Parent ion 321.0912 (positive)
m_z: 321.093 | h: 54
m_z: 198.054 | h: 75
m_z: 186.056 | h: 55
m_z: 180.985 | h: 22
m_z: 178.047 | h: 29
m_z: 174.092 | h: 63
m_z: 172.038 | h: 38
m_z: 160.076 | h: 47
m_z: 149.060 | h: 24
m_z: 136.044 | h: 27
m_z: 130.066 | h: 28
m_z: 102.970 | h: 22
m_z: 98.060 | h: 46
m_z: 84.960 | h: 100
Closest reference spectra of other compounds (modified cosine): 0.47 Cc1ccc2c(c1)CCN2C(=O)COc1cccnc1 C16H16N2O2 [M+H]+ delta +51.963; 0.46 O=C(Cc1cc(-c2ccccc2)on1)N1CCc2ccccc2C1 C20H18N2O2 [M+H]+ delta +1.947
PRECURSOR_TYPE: [M+H]+
Which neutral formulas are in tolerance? C12H14F6O3 (-2.5 ppm), C15H16N2O4S (+2.6 ppm), C12H15ClF2N4O2 (-3.9 ppm); 39 CHNOPSFCl formulas within 5 ppm
Give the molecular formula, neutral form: C15H16N2O4S
In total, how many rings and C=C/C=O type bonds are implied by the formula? 9
Which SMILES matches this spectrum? COc1cc(C(=O)N2CCS(=O)(=O)CC2)c2ccccc2n1
Instrument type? Orbitrap ID-X
Collision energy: NCE 45%
